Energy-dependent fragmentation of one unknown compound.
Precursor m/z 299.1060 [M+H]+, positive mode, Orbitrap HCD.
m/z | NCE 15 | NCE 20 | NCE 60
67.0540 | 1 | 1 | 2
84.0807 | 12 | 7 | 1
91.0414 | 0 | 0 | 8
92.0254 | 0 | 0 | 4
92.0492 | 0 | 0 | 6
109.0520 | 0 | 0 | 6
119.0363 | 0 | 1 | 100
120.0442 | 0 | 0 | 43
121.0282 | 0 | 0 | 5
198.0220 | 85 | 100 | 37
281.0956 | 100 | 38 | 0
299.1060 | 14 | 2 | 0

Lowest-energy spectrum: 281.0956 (C13H17N2O3S+) on top. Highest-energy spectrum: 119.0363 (C7H5NO+) on top.
1. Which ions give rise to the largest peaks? 281.0956 C13H17N2O3S+, 198.0220 C8H8NO3S+, 120.0442 C7H6NO+, 119.0363 C7H5NO+, 84.0807 C5H10N+
2. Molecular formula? C13H18N2O4S
3. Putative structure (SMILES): CS(=O)(=O)Nc1ccc(C(=O)NCC2(O)CCC2)cc1
